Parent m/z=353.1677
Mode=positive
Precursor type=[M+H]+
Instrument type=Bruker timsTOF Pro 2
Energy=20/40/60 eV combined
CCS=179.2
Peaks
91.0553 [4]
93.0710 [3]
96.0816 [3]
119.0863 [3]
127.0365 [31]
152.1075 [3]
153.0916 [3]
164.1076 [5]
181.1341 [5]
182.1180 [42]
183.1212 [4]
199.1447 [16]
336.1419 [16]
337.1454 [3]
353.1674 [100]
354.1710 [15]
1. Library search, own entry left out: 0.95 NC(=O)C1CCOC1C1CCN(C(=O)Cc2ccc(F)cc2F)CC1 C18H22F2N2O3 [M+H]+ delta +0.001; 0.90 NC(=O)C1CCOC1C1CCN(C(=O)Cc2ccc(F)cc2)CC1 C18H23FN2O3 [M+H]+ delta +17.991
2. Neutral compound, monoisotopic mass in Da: 352.1598
3. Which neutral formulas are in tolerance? C20H26ClFO2 (-0.3 ppm), C18H22F2N2O3 (+1.6 ppm), C13H26ClFN6S (-2.3 ppm), C14H26F5O2P (+3.9 ppm), C13H20F4N6O (-8.7 ppm); 59 CHNOPSFCl formulas within 10 ppm
4. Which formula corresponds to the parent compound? C18H22F2N2O3
5. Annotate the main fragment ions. 336.1419 C18H20F2NO3+; 199.1447 C10H19N2O2+; 182.1180 C10H16NO2+; 127.0365 C7H5F2+
6. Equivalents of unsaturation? 8
7. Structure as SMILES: NC(=O)C1CCOC1C1CCN(C(=O)Cc2cccc(F)c2F)CC1
